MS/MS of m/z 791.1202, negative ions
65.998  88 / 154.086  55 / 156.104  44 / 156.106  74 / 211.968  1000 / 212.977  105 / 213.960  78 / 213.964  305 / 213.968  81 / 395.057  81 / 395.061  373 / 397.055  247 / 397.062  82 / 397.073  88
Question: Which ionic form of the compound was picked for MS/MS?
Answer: [2M-H]-
Question: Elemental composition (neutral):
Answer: C18H18Cl2N2O4
Question: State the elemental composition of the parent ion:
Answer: C36H35Cl4N4O8-
Question: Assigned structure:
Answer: O=C(O)CCC1CCN(C(=O)c2cc(-c3c(Cl)cccc3Cl)on2)CC1
Question: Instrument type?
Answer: Bruker timsTOF Pro 2
Question: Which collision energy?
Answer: 60 eV
Question: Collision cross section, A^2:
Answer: 258.5
